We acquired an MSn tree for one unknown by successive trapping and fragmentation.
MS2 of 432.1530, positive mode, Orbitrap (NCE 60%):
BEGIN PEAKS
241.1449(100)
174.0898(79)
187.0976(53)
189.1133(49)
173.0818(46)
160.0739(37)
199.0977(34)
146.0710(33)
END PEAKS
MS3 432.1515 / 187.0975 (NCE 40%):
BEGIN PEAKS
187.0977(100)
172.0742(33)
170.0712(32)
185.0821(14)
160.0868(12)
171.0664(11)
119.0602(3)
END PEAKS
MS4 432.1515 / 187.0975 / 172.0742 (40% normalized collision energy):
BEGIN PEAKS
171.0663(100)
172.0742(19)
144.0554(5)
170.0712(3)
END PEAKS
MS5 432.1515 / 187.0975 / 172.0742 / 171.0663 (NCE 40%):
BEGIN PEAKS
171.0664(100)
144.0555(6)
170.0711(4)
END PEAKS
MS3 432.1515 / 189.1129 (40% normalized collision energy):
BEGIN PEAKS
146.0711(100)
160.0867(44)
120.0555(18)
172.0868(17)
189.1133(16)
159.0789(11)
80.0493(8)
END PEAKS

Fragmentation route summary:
C20H26N5O2S2+, minus C10H15NO2S2 gives C10H11N4+, minus CH3 gives C9H8N4+, minus H gives C9H7N4+
C20H26N5O2S2+, minus C10H13NO2S2 gives C10H13N4+
Which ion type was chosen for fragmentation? [M+H]+
Which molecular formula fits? C20H25N5O2S2
Library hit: (Chimeric precursor selection)
Predicted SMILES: O=S(=O)(c1cccs1)N1CCCC2(C1)Nc1cccnc1N=C2NC1CCCC1
